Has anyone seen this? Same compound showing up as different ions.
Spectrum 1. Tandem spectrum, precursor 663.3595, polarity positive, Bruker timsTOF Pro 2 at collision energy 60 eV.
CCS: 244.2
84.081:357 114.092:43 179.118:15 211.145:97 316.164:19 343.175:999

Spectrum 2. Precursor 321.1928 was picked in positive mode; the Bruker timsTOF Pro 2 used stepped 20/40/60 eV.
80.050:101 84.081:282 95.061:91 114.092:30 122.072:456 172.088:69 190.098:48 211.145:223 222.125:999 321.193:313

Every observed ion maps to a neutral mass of 320.1851 from 663.3595 as [2M+Na]+, 320.1855 from 321.1928 as [M+H]+.
Elemental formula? C16H24N4O3. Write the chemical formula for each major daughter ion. from the [M+H]+ precursor, 222.125 C11H16N3O2+; 211.145 C11H19N2O2+; 122.072 C6H8N3+; 84.081 C5H10N+; 80.050 C5H6N+. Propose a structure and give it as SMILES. COC1CC(C(=O)N2CCCC2)N(Cc2noc(C3CC3)n2)C1.
